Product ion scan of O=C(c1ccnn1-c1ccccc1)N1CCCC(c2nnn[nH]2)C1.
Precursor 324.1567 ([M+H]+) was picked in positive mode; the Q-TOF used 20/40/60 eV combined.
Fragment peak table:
#Peak m/z;Height;annotation
324.1576;178;C16H18N7O+
279.1241;101;
254.1290;32;C15H16N3O+
196.0511;287;C11H6N3O+
171.0559;1000;C10H7N2O+
169.0400;67;C10H5N2O+
145.0407;61;C8H5N2O+
144.0451;48;
143.0596;40;C9H7N2+
142.0530;64;C9H6N2+
141.0449;38;C9H5N2+
130.0291;37;
116.0496;192;
114.0342;37;
89.0387;85;
77.0385;51;C6H5+
CCS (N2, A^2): 171.7
